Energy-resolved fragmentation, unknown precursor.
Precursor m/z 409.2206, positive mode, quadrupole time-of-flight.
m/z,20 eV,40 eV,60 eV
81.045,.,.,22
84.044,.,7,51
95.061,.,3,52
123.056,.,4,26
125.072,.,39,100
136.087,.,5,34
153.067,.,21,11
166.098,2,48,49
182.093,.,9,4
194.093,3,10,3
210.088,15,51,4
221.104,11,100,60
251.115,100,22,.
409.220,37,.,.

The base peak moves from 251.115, C11H15N4O3+, at the lowest energy to 125.072, C6H9N2O+, at the highest.
Question: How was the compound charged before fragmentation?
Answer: [M+H]+
Question: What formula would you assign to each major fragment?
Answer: 251.115 C11H15N4O3+; 221.104 C10H13N4O2+; 153.067 C7H9N2O2+; 125.072 C6H9N2O+; 123.056 C6H7N2O+; 95.061 C5H7N2+; 84.044 C4H6NO+; 81.045 C4H5N2+
Question: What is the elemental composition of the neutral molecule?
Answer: C18H28N6O5
Question: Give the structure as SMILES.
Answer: Cn1c(=O)c2c(nc(CN3CCN(C(=O)OCC)CC3)n2CCOC)n(C)c1=O
